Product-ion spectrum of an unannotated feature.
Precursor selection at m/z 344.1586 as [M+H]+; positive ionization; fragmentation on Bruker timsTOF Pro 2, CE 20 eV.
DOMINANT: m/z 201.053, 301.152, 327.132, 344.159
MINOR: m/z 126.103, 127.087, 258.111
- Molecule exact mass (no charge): 343.1508
- Identify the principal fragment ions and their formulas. 327.132 C16H18F3N2O2+; 301.152 C15H20F3N2O+; 201.053 C10H8F3O+
- What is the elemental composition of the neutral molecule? C16H20F3N3O2
- functional_groups: amide; urea; benzene ring; trifluoromethyl
- Structure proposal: NC(=O)N1CCCN(C(=O)c2ccc(CCC(F)(F)F)cc2)CC1
